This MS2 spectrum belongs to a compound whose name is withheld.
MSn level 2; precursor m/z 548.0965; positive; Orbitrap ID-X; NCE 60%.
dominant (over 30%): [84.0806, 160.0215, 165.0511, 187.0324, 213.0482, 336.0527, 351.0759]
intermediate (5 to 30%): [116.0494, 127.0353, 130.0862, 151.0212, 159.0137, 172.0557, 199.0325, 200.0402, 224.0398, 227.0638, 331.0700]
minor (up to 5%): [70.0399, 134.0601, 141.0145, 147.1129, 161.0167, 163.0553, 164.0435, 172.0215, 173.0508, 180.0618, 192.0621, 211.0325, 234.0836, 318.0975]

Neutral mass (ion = [M+H]+): 548.0965 - 1.0073 = 547.0892 Da.
326 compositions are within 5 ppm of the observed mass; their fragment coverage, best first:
C24H20ClF2N5O4S -0.1 ppm, 100%
C23H20F2N5O5PS +0.3 ppm, 100%
C22H28Cl2F4NO2PS +0.1 ppm, 99%
C30H12F3N5O3 0.0 ppm, 98%
Fragment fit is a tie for C23H20F2N5O5PS and C24H20ClF2N5O4S. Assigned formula C23H20F2N5O5PS (+0.3 ppm, RDBE 16).
With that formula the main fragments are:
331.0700 C20H12FN2S+, loss of C3H9FN3O5P
213.0482 C12H9N2S+, loss of C11H12F2N3O5P
199.0325 C11H7N2S+, loss of C12H14F2N3O5P
187.0324 C10H7N2S+, loss of C13H14F2N3O5P
160.0215 C9H6NS+, loss of C14H15F2N4O5P
Here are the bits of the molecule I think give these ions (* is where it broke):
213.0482 *C(C)c1nc(-c2ccc(C#N)cc2)cs1
199.0325 *C(*)c1nc(-c2ccc(C#N)cc2)cs1
187.0324 *c1nc(-c2ccc(C#N)cc2)cs1
160.0215 *c1ccc(-c2csc(*)n2)cc1
The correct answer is Fosravuconazole, C23H20F2N5O5PS, SMILES CC(c1nc(-c2ccc(C#N)cc2)cs1)C(Cn1cncn1)(OCOP(=O)(O)O)c1ccc(F)cc1F.
Name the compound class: Benzene and substituted derivatives / Phenylpropanes
